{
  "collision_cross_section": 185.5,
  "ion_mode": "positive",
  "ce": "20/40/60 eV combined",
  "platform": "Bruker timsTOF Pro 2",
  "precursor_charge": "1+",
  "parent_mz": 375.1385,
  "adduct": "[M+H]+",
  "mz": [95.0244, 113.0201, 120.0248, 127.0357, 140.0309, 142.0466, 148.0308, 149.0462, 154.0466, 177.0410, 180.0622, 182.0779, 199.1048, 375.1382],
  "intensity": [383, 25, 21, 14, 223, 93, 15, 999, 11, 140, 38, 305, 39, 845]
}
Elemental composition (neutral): C17H16F2N6O2. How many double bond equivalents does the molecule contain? 12. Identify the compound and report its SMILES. O=C(Cn1ncn2nccc2c1=O)NC1CCN(c2ccc(F)cc2F)C1.
